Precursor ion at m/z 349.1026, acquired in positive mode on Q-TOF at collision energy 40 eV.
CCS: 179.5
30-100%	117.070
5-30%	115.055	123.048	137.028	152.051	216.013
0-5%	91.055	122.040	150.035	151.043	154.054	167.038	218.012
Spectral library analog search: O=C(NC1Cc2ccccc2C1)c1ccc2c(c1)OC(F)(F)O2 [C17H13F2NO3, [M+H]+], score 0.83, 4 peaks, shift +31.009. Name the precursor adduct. [M+H]+. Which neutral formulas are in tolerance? C11H23Cl2FN4OS (-0.1 ppm), C19H21ClO2S (+0.7 ppm), C17H17FN2O3S (+2.7 ppm), C16H19ClF2O4 (+3.8 ppm); 108 CHNOPSFCl formulas within 10 ppm. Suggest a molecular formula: C17H17FN2O3S. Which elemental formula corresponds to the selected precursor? C17H18FN2O3S+. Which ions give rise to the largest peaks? 216.013 C8H7FNO3S+, 152.051 C8H7FNO+. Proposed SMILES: Fc1ccc(NS(C)(=O)=O)c(C(=O)NC2CCc3ccccc32)c1. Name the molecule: N-[(1R)-2,3-dihydro-1H-inden-1-yl]-5-fluoro-2-methanesulfonamidobenzamide.
